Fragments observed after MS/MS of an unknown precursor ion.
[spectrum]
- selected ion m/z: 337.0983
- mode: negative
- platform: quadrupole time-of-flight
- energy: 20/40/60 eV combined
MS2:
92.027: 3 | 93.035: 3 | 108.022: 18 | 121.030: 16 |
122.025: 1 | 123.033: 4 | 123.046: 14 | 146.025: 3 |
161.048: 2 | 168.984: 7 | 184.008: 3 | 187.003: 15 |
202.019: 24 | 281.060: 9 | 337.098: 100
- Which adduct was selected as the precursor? [M-H]-
- m/z 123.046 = C7H7O2-
- Top-ranked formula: C14H18N4O4S
- Total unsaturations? 8
- Which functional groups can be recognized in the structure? phenol, methoxy, sulfonamide, benzene ring
- Structure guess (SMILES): COc1cccc(O)c1S(=O)(=O)NCc1cn(C2CCC2)nn1
